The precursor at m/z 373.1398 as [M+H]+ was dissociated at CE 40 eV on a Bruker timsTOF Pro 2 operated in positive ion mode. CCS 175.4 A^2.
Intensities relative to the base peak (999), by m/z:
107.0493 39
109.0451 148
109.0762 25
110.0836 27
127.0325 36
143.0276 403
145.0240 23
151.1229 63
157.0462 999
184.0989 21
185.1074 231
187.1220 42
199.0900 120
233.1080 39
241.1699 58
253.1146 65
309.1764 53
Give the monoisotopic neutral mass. 372.1319. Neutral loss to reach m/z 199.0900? C8H8F2O2. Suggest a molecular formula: C17H22F2N2O3S. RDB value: 7. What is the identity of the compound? 1-butyl-2-{[3-(difluoromethoxy)phenyl]methanesulfonyl}-4,5-dimethyl-1H-imidazole. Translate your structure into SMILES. CCCCn1c(S(=O)(=O)Cc2cccc(OC(F)F)c2)nc(C)c1C.
